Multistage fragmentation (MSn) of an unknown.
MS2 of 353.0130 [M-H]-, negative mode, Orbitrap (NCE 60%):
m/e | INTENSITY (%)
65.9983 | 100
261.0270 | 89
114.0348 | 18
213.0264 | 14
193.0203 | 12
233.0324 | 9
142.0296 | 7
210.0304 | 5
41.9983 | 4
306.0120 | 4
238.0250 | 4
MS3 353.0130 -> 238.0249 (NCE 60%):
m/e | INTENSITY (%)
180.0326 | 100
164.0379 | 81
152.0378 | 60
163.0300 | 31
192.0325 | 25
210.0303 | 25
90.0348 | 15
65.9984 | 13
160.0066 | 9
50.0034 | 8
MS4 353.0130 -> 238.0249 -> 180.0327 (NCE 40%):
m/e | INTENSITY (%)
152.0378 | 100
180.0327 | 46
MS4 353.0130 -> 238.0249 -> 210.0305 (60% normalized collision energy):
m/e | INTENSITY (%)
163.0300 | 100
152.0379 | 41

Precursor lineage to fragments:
C13H4F3N4O5- -(CF3NO2)-> C12H4N3O3- -(CO)-> C11H4N3O2-
State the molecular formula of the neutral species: C13H5F3N4O5. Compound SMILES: N#Cc1c(C(F)(F)F)c([N+](=O)[O-])c(-c2cccc([N+](=O)[O-])c2)[nH]c1=O. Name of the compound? SynuClean-D.
